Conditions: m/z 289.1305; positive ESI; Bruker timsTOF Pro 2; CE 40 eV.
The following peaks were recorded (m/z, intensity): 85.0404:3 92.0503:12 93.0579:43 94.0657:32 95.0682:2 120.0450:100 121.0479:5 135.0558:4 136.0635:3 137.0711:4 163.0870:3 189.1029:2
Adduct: [M+H]+
Candidate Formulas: C8H22Cl2N6O (0.0 ppm), C14H16N4O3 (+3.4 ppm), C10H21FO8 (+4.1 ppm), C11H20ClF3N2O (+5.5 ppm), C11H22F2O4S (+8.8 ppm); 29 CHNOPSFCl formulas within 10 ppm
Formula: C14H16N4O3
Groups: amide, pyridine, pyrazole
Smiles: O=C(Cc1ccncc1)NC1COCC1Oc1cn[nH]c1
